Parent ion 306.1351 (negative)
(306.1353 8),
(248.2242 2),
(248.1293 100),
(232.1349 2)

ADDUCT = [M-H]-
NEUTRAL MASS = 307.1420
CANDIDATE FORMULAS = C16H21NO5 (+1.3 ppm), C13H22FNO6 (-2.4 ppm), C14H18FN5O2 (-6.8 ppm), C7H20F3N7OS (+7.0 ppm), C15H22N3O2P (-8.4 ppm); 25 CHNOPSFCl formulas within 10 ppm
FORMULA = C16H21NO5
SMILES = CC1OCCCC1C(=O)N(C)c1ccc(OCC(=O)O)cc1
NAME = 2-[4-(N-methyl-2-methyloxane-3-amido)phenoxy]acetic acid
INSTRUMENT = Bruker timsTOF Pro 2
COLLISION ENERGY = 20 eV
CCS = 184.2
